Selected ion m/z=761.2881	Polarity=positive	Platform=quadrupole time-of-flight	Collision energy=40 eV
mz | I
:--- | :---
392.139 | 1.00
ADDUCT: [2M+Na]+
FORMULA: C20H20FN3O3
